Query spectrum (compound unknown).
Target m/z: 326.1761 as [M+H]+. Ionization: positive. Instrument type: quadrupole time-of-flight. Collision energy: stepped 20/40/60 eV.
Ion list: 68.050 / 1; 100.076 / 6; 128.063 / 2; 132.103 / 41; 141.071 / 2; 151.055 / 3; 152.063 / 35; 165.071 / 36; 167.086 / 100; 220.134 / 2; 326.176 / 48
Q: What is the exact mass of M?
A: 325.1678
Q: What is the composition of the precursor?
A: C20H24NO3+
Q: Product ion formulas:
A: 167.086 C13H11+; 165.071 C13H9+; 132.103 C6H14NO2+; 100.076 C5H10NO+
Q: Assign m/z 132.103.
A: C6H14NO2+
Q: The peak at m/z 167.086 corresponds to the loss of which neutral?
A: C7H13NO3
Q: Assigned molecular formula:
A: C20H23NO3
Q: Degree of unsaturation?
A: 10
Q: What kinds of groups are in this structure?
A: amide; methoxy; benzene ring; pyrrolidine
Q: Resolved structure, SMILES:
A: COC1CN(C(=O)C(c2ccccc2)c2ccccc2)CC1OC
